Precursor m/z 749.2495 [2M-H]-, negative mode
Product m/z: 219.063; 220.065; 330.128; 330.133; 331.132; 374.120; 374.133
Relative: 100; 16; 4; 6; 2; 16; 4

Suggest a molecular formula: C20H19F2NO4
State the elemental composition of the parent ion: C40H37F4N2O8-
Major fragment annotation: 219.063 C13H9F2O-
Candidate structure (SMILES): COc1ccc(-c2ccc(C(=O)N3CCCC(C(=O)O)C3)c(F)c2)c(F)c1
MS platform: Bruker timsTOF Pro 2
Collision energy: 60 eV
Collision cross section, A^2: 262.8
